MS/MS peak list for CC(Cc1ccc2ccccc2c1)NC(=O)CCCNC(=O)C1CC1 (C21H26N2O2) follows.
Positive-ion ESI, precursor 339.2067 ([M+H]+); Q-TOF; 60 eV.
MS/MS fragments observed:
High (over 30%) | 141.071 [C11H9+]
Mid (5 to 30%) | 86.061 [C4H8NO+] 115.056 128.063 [C10H8+]
Low (up to 5%) | 154.079 [C12H10+] 169.102 [C13H13+]
CCS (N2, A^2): 181.4
